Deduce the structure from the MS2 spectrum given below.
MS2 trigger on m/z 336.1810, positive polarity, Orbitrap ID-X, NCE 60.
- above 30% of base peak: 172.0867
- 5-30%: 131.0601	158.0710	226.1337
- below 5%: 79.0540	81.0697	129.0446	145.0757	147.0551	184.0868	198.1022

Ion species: [M+H]+. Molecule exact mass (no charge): 335.1746. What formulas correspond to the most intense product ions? 226.1337 C14H16N3+; 172.0867 C10H10N3+; 131.0601 C8H7N2+. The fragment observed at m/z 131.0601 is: C8H7N2+. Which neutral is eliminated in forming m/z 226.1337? C5H6N2O. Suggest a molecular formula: C19H21N5O. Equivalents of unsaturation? 12. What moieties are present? aniline nitrogen; benzene ring; piperidine; pyrimidine. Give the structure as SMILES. Cc1cnc(OCC2CCCN(c3cnc4ccccc4n3)C2)nc1.
